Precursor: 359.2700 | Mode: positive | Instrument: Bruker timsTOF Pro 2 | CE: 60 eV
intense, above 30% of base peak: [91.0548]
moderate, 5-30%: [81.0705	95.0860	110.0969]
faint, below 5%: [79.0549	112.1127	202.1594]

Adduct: [M+H]+
Formula: C22H34N2O2
Smiles: O=C(CC1CCCCC1O)NCC1CCCCN(Cc2ccccc2)C1
